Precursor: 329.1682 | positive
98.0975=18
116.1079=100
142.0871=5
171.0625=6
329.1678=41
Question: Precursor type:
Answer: [M+H]+
Question: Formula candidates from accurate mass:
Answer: C15H27ClF2O3 (-2.3 ppm), C16H22F2N2O3 (+3.3 ppm), C9H19F3N8O2 (+8.0 ppm); 43 CHNOPSFCl formulas within 10 ppm
Question: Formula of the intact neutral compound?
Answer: C16H22F2N2O3
Question: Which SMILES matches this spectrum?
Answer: CC1CN(C(=O)NCc2cccc(OCC(F)F)c2)CC(C)O1
Question: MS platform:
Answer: Bruker timsTOF Pro 2
Question: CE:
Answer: 20 eV
Question: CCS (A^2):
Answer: 179.2
